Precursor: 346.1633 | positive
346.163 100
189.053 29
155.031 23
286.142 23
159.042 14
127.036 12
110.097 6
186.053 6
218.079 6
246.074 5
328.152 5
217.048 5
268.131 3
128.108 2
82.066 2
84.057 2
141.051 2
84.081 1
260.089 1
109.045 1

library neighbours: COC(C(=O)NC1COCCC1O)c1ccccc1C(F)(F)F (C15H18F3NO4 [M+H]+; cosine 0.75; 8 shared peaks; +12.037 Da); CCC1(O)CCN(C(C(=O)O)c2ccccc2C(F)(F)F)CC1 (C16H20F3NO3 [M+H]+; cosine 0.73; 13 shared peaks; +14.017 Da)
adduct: [M+H]+
candidate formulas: C17H22F3NO3 (+2.4 ppm), C11H24FN3O8 (+3.7 ppm), C17H25F2NO2S (-4.0 ppm); 52 CHNOPSFCl formulas within 10 ppm
formula: C17H22F3NO3
groups: ester; alcohol; methoxy; tertiary amine; benzene ring; piperidine; trifluoromethyl
name: methyl 2-[4-(1-hydroxyethyl)piperidin-1-yl]-2-[2-(trifluoromethyl)phenyl]acetate
smiles: c1cccc(C(C(=O)OC)N2CCC(C(C)O)CC2)c1C(F)(F)F
instrument: Bruker timsTOF Pro 2
collision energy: 20/40/60 eV combined
ccs: 172.2
